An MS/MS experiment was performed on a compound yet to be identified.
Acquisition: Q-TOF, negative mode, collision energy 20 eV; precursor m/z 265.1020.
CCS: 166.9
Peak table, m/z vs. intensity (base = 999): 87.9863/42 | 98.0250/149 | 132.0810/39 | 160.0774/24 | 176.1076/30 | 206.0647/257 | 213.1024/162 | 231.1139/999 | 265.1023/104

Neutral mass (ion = [M-H]-): 265.1020 + 1.0073 = 266.1093 Da.
Formula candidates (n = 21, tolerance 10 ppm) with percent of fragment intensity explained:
C13H18N2O2S +1.4 ppm, 100%
C10H19FN2O3S -2.9 ppm, 98%
C8H19ClN6S +4.6 ppm, 79%
Best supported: C13H18N2O2S, mass error +1.4 ppm, RDBE 6.
Identify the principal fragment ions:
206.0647 C11H12NOS-, loss of C2H5NO
132.0810 C9H10N-, loss of C4H7NO2S
87.9863 C2H2NOS-, loss of C11H15NO
Suggested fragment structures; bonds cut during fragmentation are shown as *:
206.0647 *SCC(=O)NC(C)c1ccc(C)cc1
132.0810 *NC(C)c1ccc(C)cc1
87.9863 *SCC(N)=O
The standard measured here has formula C13H18N2O2S and structure Cc1ccc(C(C)NC(=O)CSCC(N)=O)cc1.
